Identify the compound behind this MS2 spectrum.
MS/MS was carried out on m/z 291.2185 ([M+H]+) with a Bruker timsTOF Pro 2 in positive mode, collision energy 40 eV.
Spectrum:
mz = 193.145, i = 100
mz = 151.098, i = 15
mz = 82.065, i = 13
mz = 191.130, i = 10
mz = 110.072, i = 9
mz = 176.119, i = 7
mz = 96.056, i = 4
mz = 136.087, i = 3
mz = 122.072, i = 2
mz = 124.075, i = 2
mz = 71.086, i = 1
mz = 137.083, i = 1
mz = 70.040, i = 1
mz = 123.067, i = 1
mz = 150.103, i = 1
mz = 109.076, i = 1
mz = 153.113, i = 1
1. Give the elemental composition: C16H26N4O
2. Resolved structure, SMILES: CC(C)(C)CC(=O)N1CCC(c2nncn2C2CC2)CC1
